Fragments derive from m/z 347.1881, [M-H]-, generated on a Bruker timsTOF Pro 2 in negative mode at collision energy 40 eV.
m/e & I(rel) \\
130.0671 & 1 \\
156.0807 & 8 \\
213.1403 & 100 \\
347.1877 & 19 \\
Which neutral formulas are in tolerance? C21H24N4O (+1.0 ppm), C17H29FO6 (+1.6 ppm), C13H28N6O3S (+2.9 ppm), C20H28O5 (+4.9 ppm); 36 CHNOPSFCl formulas within 10 ppm
What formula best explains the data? C21H24N4O
Assigned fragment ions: 213.1403 C14H17N2-; 156.0807 C11H10N-
Q: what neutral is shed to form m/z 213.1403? C7H6N2O
Structural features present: amide; benzene ring; indole; piperidine; pyrazole
Structure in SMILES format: Cc1ccc2c(C3CCN(C(=O)c4n[nH]c5c4CCC5)CC3)c[nH]c2c1
